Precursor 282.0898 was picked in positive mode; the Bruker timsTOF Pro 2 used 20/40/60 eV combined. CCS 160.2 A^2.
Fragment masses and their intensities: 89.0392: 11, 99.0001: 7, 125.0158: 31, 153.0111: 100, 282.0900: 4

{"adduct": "[M+H]+", "neutral_mass": "281.0819", "precursor_ion": "C14H17ClNO3+", "fragments": "153.0111 C8H6ClO+, 125.0158 C7H6Cl+, 89.0392 C7H5+", "formula": "C14H16ClNO3", "groups": "carboxylic acid, amide, benzene ring, aryl chloride", "smiles": "Cc1ccc(C(=O)N(CC(=O)O)CC2CC2)c(Cl)c1", "name": "2-[1-(2-chloro-4-methylphenyl)-N-(cyclopropylmethyl)formamido]acetic acid"}
